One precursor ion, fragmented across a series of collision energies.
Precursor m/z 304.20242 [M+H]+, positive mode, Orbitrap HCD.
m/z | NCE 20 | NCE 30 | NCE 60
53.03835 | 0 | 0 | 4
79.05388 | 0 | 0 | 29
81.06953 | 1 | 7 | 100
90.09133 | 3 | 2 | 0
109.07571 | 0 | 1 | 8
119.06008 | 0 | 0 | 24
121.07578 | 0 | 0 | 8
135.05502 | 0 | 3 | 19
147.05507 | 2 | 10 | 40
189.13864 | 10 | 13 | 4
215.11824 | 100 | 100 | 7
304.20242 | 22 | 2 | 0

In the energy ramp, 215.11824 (C13H15N2O+) starts as the base peak and 81.06953 (C6H9+) ends as it.
Determine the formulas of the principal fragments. 215.11824 C13H15N2O+, 189.13864 C12H17N2+, 147.05507 C8H7N2O+, 135.05502 C7H7N2O+, 119.06008 C7H7N2+, 81.06953 C6H9+, 79.05388 C6H7+
Formula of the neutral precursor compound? C17H25N3O2
Which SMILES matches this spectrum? CC(O)CCNC(=O)Nc1ccccc1N1CC2CCC1C2
